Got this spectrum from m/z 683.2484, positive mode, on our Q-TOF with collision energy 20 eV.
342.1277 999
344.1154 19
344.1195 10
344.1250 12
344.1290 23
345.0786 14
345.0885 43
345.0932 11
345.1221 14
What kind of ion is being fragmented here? [2M+H]+
Neutral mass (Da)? 341.1198
What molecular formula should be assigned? C18H19N3O2S
What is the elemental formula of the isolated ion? C36H39N6O4S2+
